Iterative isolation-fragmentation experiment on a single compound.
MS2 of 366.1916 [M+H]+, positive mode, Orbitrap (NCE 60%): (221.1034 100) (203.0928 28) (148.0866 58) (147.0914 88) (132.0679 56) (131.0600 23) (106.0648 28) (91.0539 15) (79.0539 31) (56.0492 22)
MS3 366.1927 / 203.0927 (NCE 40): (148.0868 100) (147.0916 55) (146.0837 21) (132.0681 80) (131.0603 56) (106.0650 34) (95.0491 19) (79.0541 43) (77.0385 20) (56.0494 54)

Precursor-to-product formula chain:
C20H24N5O2+, minus C10H13NO gives C10H11N4O+
{"formula": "C20H23N5O2", "smiles": "Cc1nn(C)c(C)c1-c1cc(C(=O)N2CCOC(c3ccccc3)C2)[nH]n1"}
